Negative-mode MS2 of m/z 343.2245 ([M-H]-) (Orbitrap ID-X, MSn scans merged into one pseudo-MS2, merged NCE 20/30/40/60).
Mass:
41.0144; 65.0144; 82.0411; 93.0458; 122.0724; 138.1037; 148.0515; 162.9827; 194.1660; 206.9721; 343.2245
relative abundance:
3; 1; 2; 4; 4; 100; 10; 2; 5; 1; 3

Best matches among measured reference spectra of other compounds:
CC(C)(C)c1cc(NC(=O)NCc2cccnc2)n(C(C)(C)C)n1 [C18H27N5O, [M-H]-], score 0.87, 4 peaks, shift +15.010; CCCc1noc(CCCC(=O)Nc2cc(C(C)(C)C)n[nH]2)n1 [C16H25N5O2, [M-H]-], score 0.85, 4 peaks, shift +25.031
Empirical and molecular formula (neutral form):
C18H28N6O
MS2 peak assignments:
194.1660 C11H20N3-, 148.0515 C7H6N3O-, 138.1037 C7H12N3-
Any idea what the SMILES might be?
Cc1nccc(CNC(=O)Nc2cc(C(C)(C)C)nn2C(C)(C)C)n1
